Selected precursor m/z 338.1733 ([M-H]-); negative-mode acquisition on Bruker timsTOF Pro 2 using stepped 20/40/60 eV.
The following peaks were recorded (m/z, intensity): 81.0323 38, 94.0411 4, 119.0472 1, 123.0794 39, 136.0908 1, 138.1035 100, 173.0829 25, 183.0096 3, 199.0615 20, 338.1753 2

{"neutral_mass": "339.1808", "precursor_ion": "C17H20N7O-", "fragments": "199.0615 C10H7N4O-; 173.0829 C9H9N4-; 138.1035 C7H12N3-; 94.0411 C4H4N3-", "formula": "C17H21N7O", "rdbe": "11", "groups": "urea; pyridine; pyrazole", "smiles": "CCCc1cc(NC(=O)Nc2ccn(Cc3ccncc3)n2)n(C)n1"}
